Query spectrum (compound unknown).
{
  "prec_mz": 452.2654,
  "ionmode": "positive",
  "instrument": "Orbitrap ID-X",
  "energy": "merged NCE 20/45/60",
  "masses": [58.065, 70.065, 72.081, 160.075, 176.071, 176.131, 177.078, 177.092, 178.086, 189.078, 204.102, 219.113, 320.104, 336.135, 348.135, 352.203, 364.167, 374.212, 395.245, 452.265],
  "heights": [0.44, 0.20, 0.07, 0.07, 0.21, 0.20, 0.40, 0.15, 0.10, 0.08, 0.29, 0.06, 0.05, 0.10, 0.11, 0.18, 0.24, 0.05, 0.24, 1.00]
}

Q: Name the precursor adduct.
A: [M+H]+
Q: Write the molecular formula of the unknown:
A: C25H33N5O3
Q: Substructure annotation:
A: methoxy, tertiary amine, aniline nitrogen, urea, benzene ring, piperazine
Q: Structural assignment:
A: CNC(=O)N1N=C(c2ccc(N3CCN(C)CC3)cc2)c2cc(OC)c(OC)cc2CC1C
Q: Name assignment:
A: (rac)-BAY1238097
